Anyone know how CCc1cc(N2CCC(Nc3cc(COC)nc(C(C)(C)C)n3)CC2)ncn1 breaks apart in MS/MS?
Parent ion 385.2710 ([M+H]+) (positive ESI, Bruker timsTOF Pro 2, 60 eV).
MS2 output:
>30%	136.0874 [C7H10N3+] 162.1033 [C9H12N3+]
5-30%	190.1347 [C11H16N3+] 107.0610 [C6H7N2+] 196.1455 [C10H18N3O+] 181.1209 80.0506 [C5H6N+]
<5%	93.0460 [C5H5N2+] 175.1104 188.1195 [C11H14N3+] 180.1128 [C9H14N3O+] 208.1441 [C11H18N3O+] 124.0869 [C6H10N3+] 147.0800 149.0948 166.0977 [C8H12N3O+] 174.1046
